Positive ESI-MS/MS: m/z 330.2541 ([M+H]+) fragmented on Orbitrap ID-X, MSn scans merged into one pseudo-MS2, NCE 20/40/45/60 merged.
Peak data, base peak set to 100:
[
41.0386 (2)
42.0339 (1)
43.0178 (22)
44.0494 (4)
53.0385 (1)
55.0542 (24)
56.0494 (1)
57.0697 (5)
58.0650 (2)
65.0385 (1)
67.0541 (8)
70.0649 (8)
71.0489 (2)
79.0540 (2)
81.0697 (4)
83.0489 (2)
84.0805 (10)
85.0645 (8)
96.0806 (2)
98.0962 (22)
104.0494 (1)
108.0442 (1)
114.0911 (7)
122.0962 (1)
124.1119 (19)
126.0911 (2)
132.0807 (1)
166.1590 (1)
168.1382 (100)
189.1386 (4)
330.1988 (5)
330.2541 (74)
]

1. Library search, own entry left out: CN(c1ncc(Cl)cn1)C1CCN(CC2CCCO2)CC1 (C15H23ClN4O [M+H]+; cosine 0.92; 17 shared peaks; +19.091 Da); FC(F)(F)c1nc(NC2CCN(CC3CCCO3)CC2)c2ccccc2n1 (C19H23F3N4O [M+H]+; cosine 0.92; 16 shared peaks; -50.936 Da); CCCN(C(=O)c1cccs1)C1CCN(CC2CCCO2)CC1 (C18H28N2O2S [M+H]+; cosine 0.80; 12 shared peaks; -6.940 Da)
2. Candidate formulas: C20H31N3O (+0.3 ppm), C10H29F2N9O (+1.6 ppm), C17H32FN3O2 (-3.1 ppm), C15H31F4N3 (+4.3 ppm), C18H36NO2P (-4.7 ppm)
3. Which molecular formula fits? C20H31N3O
4. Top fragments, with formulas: 168.1382 C10H18NO+, 124.1119 C8H14N+, 98.0962 C6H12N+, 55.0542 C4H7+, 43.0178 C2H3O+
5. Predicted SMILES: N1(CC2CCCO2)CCC(N2CCN(c3ccccc3)CC2)CC1
